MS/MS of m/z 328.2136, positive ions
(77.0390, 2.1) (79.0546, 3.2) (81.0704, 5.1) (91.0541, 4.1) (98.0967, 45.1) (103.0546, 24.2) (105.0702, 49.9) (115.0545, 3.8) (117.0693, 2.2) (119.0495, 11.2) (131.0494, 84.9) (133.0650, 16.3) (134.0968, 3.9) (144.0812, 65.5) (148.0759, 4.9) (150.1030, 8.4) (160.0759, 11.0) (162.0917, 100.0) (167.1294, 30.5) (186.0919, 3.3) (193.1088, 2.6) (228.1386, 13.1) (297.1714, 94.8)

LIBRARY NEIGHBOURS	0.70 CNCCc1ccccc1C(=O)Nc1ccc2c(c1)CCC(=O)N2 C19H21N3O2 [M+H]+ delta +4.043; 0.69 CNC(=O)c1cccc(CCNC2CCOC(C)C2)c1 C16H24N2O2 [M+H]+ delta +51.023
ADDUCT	[M+H]+
CANDIDATE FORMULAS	C10H27ClFN9 (+0.4 ppm), C18H25N5O (+1.3 ppm), C17H30ClN3O (-4.3 ppm), C12H30ClN5O3 (+8.0 ppm), C18H30FNOS (+9.5 ppm); 18 CHNOPSFCl formulas within 10 ppm
FORMULA	C18H25N5O
NEUTRAL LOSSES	CH5N (methylamine) to 297.1714
RDBE	9
NAME	methyl[2-(2-{3-[(1H-1,2,4-triazol-1-yl)methyl]piperidine-1-carbonyl}phenyl)ethyl]amine
SMILES	CNCCc1ccccc1C(=O)N1CCCC(Cn2cncn2)C1
INSTRUMENT	Bruker timsTOF Pro 2
COLLISION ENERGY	40 eV
CCS	172.6
